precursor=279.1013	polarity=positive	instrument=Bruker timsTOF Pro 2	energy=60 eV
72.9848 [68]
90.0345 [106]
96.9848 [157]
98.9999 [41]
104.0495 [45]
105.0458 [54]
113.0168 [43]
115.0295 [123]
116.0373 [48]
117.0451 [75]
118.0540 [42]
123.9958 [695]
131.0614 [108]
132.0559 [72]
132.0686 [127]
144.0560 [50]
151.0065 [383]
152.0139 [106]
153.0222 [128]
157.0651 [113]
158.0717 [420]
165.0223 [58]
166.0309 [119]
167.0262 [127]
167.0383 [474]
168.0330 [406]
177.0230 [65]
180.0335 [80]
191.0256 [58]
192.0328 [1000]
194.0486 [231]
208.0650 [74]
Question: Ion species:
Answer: [M+H]+
Question: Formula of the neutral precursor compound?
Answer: C13H15ClN4O
Question: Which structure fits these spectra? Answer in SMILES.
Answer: CCN1CCN(c2nc(C)c(C#N)cc2Cl)CC1=O
